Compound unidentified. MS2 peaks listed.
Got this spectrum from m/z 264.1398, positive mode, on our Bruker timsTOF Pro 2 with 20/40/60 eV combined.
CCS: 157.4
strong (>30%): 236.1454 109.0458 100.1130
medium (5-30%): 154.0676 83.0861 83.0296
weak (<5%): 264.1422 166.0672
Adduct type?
[M+H-H2O]+
Neutral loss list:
CO (carbon monoxide) to 236.1454
Candidate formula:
C15H20FNO3
Best-matching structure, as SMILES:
CCC(CC)(CNC(=O)Cc1ccccc1F)C(=O)O
Which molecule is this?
2-ethyl-2-{[2-(2-fluorophenyl)acetamido]methyl}butanoic acid
